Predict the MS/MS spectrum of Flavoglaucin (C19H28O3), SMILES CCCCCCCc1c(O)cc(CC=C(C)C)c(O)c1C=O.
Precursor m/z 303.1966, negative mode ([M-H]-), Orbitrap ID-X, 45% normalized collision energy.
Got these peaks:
m/z 121.0295 (I 16)
m/z 125.0245 (I 9)
m/z 135.0452 (I 11)
m/z 149.0244 (I 28)
m/z 163.0400 (I 22)
m/z 176.0840 (I 7)
m/z 204.0786 (I 100)
m/z 218.0939 (I 6)
m/z 219.1383 (I 29)
m/z 220.1461 (I 4)
m/z 274.1926 (I 5)
m/z 275.2003 (I 32)
